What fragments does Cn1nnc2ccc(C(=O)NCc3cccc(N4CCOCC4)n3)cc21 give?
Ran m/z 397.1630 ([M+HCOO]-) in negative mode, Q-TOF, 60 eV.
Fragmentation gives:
S > 30 %: 89.0275
M 5–30 %: 149.0372, 132.0565, 132.0543
